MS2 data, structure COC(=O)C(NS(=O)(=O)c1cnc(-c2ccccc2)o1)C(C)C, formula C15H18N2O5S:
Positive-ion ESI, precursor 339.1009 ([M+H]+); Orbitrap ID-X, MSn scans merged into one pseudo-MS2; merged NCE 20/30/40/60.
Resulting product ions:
63.0229:16.0|77.0385:5.0|89.0385:72.1|91.0542:27.6|95.0491:5.9|104.0494:63.3|105.0333:15.0|116.0495:100.0|117.0572:8.4|144.0442:44.6|145.0522:39.4|146.0600:68.5|161.0469:5.5|210.0221:6.7|279.0800:86.7|339.1008:24.4
